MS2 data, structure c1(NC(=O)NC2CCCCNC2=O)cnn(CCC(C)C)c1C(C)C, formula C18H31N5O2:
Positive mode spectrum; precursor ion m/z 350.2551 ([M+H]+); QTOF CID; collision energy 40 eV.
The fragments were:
Masse 84.082, Int. 62 | Masse 110.035, Int. 12 | Masse 111.093, Int. 3 | Masse 126.103, Int. 3 | Masse 129.103, Int. 27 | Masse 152.082, Int. 46 | Masse 154.134, Int. 5 | Masse 155.082, Int. 6 | Masse 180.114, Int. 10 | Masse 196.182, Int. 14 | Masse 222.161, Int. 100
